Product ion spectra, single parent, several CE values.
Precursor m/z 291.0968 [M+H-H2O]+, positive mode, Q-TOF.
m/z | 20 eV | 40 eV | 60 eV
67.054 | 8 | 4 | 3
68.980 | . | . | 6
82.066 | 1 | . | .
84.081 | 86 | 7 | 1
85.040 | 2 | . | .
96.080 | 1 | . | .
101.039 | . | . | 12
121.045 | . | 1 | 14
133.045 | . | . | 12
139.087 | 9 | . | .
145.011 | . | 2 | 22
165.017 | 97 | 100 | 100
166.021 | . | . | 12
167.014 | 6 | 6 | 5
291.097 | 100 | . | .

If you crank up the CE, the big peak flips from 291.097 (C15H16FN2OS+) to 165.017 (C9H6FS+).
1. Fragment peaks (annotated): 165.017 C9H6FS+; 145.011 C9H5S+; 84.081 C5H10N+
2. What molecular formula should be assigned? C15H17FN2O2S
3. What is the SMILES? O=C(NCc1cc2cc(F)ccc2s1)NCC1(CO)CC1
